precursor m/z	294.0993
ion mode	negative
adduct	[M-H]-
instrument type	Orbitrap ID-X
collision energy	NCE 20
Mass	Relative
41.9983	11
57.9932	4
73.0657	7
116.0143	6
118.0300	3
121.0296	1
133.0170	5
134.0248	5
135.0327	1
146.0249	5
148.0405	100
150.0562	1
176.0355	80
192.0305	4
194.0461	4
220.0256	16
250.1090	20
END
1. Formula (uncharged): C14H17NO6
2. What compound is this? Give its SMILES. CC(C)(C)OC(=O)NC(C(=O)O)c1ccc2c(c1)OCO2
